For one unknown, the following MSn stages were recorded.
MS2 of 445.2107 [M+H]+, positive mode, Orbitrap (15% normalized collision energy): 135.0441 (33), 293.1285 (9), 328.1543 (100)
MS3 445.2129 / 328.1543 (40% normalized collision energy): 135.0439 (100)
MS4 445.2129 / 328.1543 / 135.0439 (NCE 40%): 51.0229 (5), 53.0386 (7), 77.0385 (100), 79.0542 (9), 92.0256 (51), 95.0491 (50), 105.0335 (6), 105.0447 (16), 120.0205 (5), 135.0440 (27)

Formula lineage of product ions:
C27H29N2O4+, minus C8H7N gives C19H22NO4+, minus C11H15NO2 gives C8H7O2+
formula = C27H28N2O4
smiles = C(C)Oc1ccc(C(CNC(=O)c2ccccc2OC)c2c[nH]c3ccccc23)cc1OC
